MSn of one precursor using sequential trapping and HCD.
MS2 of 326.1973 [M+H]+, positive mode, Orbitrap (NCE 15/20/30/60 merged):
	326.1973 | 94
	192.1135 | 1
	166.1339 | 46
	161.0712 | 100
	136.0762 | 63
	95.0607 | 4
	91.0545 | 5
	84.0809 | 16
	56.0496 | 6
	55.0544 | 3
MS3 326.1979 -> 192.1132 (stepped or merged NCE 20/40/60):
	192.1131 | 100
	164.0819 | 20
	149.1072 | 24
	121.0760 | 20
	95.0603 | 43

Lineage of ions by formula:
C18H24N5O+ -(C8H10N2)-> C10H14N3O+
{"formula": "C18H23N5O", "smiles": "Cn1nccc1C1CCN(C(=O)Nc2ccc3c(n2)CCC3)CC1"}
